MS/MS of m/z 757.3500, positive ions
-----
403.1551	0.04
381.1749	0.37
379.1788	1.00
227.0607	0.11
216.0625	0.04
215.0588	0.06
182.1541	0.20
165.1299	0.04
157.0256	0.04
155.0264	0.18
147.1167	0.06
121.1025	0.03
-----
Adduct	[2M+H]+
Formula	C20H27ClN2O3
Precursor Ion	C40H55Cl2N4O6+
Rdbe	8
Smiles	COc1cc(CNC(=O)N2CC3(CCC3)C2C2CCOCC2)ccc1Cl
Name	N-[(4-chloro-3-methoxyphenyl)methyl]-1-(oxan-4-yl)-2-azaspiro[3.3]heptane-2-carboxamide
Instrument	Bruker timsTOF Pro 2
Collision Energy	20/40/60 eV combined
Ccs	263.3
